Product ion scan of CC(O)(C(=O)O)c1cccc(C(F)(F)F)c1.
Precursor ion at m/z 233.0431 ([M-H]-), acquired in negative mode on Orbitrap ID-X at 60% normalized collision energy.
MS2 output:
41.0029 / 38, 95.0297 / 100, 101.0392 / 30, 107.0298 / 68, 127.0359 / 36, 129.0341 / 17, 147.0445 / 27, 149.0401 / 20.
